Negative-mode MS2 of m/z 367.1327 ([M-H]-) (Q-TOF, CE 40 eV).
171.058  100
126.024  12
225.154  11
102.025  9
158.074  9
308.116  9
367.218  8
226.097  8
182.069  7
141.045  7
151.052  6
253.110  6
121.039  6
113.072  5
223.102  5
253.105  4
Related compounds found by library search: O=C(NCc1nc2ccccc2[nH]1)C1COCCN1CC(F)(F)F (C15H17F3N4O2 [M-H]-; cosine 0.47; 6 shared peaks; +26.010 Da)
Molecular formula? C17H24N2O5S
Q: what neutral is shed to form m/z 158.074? C6H13N2O4S
State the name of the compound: N-[1-(1,1-dioxo-1lambda6-thiomorpholin-4-yl)-1-oxopropan-2-yl]-2-(2-methoxy-5-methylphenyl)acetamide
Enter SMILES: COc1ccc(C)cc1CC(=O)NC(C)C(=O)N1CCS(=O)(=O)CC1
